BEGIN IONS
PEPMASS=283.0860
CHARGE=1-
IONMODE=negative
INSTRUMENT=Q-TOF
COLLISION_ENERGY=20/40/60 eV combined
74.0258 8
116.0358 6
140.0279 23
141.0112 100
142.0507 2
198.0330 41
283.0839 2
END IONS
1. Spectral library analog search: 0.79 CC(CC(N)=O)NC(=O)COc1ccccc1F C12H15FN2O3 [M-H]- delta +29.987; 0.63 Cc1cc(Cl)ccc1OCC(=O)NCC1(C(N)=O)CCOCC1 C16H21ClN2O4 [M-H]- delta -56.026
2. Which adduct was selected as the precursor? [M-H]-
3. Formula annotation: C13H17ClN2O3
4. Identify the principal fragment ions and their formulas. 198.0330 C9H9ClNO2-; 141.0112 C7H6ClO-; 140.0279 C7H7ClN-; 74.0258 C2H4NO2-
5. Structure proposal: Cc1cc(Cl)ccc1OCC(=O)NC(C)CC(N)=O
